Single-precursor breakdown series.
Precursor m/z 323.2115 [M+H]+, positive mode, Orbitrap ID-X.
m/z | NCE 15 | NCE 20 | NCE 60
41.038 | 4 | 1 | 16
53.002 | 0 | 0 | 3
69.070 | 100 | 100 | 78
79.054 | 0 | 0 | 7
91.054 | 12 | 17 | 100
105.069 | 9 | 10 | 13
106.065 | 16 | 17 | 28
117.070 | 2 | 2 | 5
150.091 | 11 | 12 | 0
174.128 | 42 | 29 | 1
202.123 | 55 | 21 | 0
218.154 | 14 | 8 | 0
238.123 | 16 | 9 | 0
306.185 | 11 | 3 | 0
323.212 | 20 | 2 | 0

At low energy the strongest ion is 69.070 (C5H9+), but at high energy 91.054 (C7H7+) outgrows it.
Which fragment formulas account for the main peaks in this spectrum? 306.185 C21H24NO+, 238.123 C16H16NO+, 218.154 C14H20NO+, 202.123 C13H16NO+, 174.128 C12H16N+, 150.091 C9H12NO+, 106.065 C7H8N+, 105.069 C8H9+
Provide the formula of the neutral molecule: C21H26N2O
Proposed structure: CC(C1CC1)N(Cc1ccccc1)C(=O)CC(N)c1ccccc1
